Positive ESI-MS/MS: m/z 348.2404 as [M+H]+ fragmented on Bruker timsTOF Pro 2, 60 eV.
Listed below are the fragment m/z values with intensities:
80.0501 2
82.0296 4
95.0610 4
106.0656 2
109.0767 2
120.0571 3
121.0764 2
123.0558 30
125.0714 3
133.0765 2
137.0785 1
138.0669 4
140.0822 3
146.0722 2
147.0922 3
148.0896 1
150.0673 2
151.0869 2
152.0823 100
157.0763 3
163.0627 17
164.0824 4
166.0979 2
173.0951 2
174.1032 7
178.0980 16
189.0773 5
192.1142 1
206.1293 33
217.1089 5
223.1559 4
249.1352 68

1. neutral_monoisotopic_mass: 347.2321
2. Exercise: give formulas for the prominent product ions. 249.1352 C12H17N4O2+, 217.1089 C11H13N4O+, 206.1293 C11H16N3O+, 178.0980 C9H12N3O+, 174.1032 C10H12N3+, 164.0824 C8H10N3O+, 152.0823 C7H10N3O+, 123.0558 C6H7N2O+
3. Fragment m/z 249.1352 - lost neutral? C6H13N
4. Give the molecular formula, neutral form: C18H29N5O2
5. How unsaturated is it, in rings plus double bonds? 7
6. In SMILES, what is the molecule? COc1nc(C)cc(N2CCC(NC(=O)NC3CCCCC3)CC2)n1
